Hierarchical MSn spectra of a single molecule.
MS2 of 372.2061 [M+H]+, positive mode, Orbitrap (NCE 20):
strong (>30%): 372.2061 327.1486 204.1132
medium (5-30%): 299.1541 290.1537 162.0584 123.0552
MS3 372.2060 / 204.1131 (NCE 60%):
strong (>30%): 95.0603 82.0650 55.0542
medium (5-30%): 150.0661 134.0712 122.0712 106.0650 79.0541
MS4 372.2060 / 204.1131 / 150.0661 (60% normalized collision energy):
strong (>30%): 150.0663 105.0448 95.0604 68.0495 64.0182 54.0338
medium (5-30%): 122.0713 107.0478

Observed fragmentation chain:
C16H30N5O3S+, minus C5H16N2O2S gives C11H14N3O+, minus C4H6 gives C7H8N3O+
Formula	C16H29N5O3S
Smiles	C1(N(CC)S(C)(=O)=O)CCN(C(=O)C(c2cncn2C)N(C)C)CC1
